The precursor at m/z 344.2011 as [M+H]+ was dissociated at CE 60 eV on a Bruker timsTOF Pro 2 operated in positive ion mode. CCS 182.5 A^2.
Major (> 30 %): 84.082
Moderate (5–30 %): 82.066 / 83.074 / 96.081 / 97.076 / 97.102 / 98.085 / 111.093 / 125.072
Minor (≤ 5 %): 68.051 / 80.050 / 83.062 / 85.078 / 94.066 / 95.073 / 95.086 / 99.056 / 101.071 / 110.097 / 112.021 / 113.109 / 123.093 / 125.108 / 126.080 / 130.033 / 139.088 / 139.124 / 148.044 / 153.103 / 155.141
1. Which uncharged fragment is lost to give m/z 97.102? C9H17N3O3S
2. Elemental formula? C16H29N3O3S
3. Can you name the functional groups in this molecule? lactam, secondary amine, sulfonamide, piperidine, piperazine
4. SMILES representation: O=C1CNCCN1C1CCCN(S(=O)(=O)CC2CCCCC2)C1
